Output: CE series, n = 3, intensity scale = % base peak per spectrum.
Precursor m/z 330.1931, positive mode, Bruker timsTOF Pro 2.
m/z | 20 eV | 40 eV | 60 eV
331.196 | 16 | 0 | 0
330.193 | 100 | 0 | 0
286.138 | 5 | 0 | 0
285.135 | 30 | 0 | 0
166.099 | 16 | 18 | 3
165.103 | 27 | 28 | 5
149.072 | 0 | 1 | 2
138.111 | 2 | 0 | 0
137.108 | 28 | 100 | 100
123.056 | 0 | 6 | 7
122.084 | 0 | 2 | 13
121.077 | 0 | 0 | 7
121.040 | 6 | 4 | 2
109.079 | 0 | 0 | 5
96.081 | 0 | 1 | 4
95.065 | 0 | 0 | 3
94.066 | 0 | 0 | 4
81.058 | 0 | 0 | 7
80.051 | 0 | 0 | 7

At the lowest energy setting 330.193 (C17H24N5O2+) is the base peak; at the highest, 137.108 (C8H13N2+) is.
Determine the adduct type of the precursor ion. [M+H]+. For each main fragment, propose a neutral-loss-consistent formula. 285.135 C15H17N4O2+, 166.099 C8H12N3O+, 165.103 C9H13N2O+, 137.108 C8H13N2+, 122.084 C7H10N2+. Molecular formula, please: C17H23N5O2. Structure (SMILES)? Cc1nn(C)c(C)c1C(C)C(=O)Nc1ccc(C(=O)N(C)C)cn1.
